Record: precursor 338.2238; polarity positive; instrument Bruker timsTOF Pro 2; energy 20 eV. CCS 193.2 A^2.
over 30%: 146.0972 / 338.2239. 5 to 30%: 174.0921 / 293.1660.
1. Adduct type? [M+H]+
2. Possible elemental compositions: C11H28FN9S (-2.1 ppm), C13H29ClFN7 (+2.4 ppm), C21H27N3O (+3.3 ppm); 16 CHNOPSFCl formulas within 10 ppm
3. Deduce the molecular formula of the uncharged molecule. C21H27N3O
4. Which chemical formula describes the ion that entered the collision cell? C21H28N3O+
5. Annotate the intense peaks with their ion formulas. 293.1660 C19H21N2O+; 174.0921 C11H12NO+; 146.0972 C10H12N+
6. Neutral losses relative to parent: C2H7N (dimethylamine or ethylamine) to 293.1660
7. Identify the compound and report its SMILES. CN(C)CCc1ccc(NC(=O)C2CCN(C)c3ccccc32)cc1
